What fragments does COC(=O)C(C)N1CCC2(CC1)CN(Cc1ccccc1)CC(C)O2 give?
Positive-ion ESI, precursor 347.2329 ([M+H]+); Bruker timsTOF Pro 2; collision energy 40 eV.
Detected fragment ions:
88.076,9%
91.055,100%
94.066,18%
95.073,30%
122.097,33%
124.113,8%
140.107,23%
148.112,7%
169.134,12%
182.118,56%
184.134,16%
197.165,10%
230.154,7%
256.178,17%
Ion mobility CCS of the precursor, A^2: 187.5
